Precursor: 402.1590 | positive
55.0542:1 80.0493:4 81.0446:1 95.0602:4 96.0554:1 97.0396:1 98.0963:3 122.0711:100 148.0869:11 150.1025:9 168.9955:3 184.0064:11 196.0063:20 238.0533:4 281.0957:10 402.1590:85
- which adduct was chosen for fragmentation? [M+H]+
- So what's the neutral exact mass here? 401.1522
- Formula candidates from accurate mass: C19H23N5O3S (-1.1 ppm), C17H17F2N9O (-1.7 ppm), C15H25F2NO9 (+5.0 ppm); 60 CHNOPSFCl formulas within 5 ppm
- What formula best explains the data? C19H23N5O3S
- Putative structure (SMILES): O=C1c2ccccc2S(=O)(=O)N1CCCCN1CCN(c2ncccn2)CC1
- Library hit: Ipsapirone
- Instrument: Orbitrap ID-X
- Which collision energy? NCE 20/45/60 merged
